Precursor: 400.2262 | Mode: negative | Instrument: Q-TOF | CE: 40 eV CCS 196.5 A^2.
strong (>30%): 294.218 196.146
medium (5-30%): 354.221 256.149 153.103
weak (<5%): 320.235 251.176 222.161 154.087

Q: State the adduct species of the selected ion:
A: [M+HCOO]-
Q: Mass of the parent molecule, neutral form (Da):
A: 355.2293
Q: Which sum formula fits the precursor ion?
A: C19H34N3O4S-
Q: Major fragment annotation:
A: 354.221 C18H32N3O2S-; 294.218 C16H28N3O2-; 196.146 C10H18N3O-
Q: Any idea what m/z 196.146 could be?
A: C10H18N3O-
Q: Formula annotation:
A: C18H33N3O2S
Q: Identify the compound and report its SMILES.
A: CC(C)CCC(=O)NCC(=O)NCC1(N2CCSCC2)CCCC1
